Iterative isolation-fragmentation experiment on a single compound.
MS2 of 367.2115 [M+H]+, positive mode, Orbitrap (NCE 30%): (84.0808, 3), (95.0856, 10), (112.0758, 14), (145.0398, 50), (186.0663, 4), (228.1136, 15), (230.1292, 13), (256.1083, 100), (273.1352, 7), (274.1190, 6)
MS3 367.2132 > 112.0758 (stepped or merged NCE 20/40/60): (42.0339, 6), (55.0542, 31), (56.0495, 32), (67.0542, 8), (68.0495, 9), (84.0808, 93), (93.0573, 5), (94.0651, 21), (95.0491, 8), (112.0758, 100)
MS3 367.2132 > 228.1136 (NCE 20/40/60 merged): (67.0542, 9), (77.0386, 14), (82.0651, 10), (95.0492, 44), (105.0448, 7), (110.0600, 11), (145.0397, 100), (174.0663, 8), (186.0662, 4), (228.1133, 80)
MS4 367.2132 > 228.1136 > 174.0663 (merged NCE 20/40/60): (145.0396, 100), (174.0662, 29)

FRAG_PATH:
C21H27N4O2+ -(C15H17N3O)-> C6H10NO+
C21H27N4O2+ -(C8H13NO)-> C13H14N3O+ -(C4H6)-> C9H8N3O+
- Give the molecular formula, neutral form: C21H26N4O2
- In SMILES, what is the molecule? O=C(NCCC1=CCCC1)N1CCC(c2nc(-c3ccccc3)no2)CC1
